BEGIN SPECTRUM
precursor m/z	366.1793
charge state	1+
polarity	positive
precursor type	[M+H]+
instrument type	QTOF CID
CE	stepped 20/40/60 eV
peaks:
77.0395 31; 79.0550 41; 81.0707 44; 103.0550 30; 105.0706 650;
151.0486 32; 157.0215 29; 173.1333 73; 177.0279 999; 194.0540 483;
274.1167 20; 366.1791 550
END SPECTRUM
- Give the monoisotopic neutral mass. 365.1715
- Lost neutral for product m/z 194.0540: C13H16
- Molecular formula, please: C19H22F3N3O
- Output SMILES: Cc1cccc(C2(CNC(=O)c3cnn(CC(F)(F)F)c3)CCCC2)c1
